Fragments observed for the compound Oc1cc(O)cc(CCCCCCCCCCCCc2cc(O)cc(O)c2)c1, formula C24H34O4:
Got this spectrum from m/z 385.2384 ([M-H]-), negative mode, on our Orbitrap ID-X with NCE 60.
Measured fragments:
41.0029; 61%
81.0341; 44% "C5H5O-"
122.0369; 57% "C7H6O2-"
135.0447; 33% "C8H7O2-"
273.1845; 18%
299.2364; 19%
315.2310; 100%
343.2255; 17%
